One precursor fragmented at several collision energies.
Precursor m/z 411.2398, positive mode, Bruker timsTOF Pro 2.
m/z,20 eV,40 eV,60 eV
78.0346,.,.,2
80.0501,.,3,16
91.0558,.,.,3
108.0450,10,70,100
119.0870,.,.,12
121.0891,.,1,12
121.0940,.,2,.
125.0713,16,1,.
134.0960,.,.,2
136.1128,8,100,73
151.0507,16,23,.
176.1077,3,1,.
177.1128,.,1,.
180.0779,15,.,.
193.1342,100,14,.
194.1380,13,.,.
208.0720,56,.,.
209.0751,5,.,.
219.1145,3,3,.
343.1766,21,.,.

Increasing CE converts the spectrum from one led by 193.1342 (C11H17N2O+) to one led by 108.0450 (C6H6NO+).
{"adduct": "[M+H]+", "formula": "C23H30N4O3", "smiles": "c1ccc(CNC(=O)NCC(=O)Nc2c(C)cc(C)cc2C)c(OC2CCCC2)n1"}
